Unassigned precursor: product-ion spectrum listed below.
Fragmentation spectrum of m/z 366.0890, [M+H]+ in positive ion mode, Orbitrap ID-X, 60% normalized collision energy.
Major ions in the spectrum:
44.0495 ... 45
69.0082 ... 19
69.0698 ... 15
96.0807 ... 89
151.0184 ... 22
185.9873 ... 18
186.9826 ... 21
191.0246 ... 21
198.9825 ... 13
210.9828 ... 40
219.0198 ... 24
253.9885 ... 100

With [M+H]+ as the ion type, we get M = 366.0890 - 1.0073 = 365.0817.
Exam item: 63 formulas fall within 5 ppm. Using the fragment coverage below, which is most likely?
C12H20N3O6PS +1.9 ppm, 96%
C16H17Cl2N5O +1.9 ppm, 100%
C17H14F3N3OS +2.1 ppm, 96%
C15H17ClN5O2P +2.4 ppm, 100%
Parsimony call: C16H17Cl2N5O (+1.9 ppm, RDBE 10) beats C15H17ClN5O2P, which covers the fragments equally but needs more heteroatom kinds.
Diagnostic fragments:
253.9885 C10H6Cl2N3O+, loss of C6H12N2
210.9828 C9H5Cl2N2+, loss of C7H13N3O
96.0807 C6H10N+, loss of C10H8Cl2N4O
69.0082 C2HN2O+, loss of C14H17Cl2N3
44.0495 C2H6N+, loss of C14H12Cl2N4O
Match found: C16H17Cl2N5O / O=C(NCCN1CC=CC1)Nc1ccn(-c2ccc(Cl)cc2Cl)n1
